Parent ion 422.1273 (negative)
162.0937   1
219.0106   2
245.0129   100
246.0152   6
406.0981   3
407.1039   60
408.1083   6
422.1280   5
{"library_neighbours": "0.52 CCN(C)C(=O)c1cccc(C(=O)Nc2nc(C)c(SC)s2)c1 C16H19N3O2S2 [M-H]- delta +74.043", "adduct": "[M-H]-", "neutral_mass": "423.1350", "candidate_formulas": "C21H24ClF2N3S (-0.4 ppm), C23H22ClN3O3 (-0.9 ppm), C18H25ClF3N3OS (-3.1 ppm), C17H26FNO8S (-4.1 ppm); 180 CHNOPSFCl formulas within 10 ppm", "formula": "C23H22ClN3O3", "smiles": "COc1ccc(-c2ccc(NC(=O)c3ccc(C(=O)NC(C)C)cc3)nc2)cc1Cl", "instrument": "Bruker timsTOF Pro 2", "collision_energy": "40 eV", "ccs": "222.5"}
